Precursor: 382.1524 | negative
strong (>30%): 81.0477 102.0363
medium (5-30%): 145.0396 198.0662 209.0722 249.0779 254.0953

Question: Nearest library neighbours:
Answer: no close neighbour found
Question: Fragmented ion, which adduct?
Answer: [M+HCOO]-
Question: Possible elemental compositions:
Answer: C18H19N5O2 (+1.0 ppm), C15H25F2NO3S (+5.6 ppm), C12H24ClN5O4 (+7.5 ppm); 38 CHNOPSFCl formulas within 10 ppm
Question: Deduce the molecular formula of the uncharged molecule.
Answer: C18H19N5O2
Question: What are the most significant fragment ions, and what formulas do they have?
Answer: 198.0662 C11H8N3O-, 102.0363 C7H4N-, 81.0477 C4H5N2-
Question: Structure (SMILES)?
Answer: Cn1cc(C(=O)NC2CCN(C(=O)c3ccc(C#N)cc3)CC2)cn1
Question: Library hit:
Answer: N-[1-(4-cyanobenzoyl)piperidin-4-yl]-1-methyl-1H-pyrazole-4-carboxamide
Question: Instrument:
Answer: Bruker timsTOF Pro 2
Question: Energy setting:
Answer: 60 eV
Question: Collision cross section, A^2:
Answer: 196.1
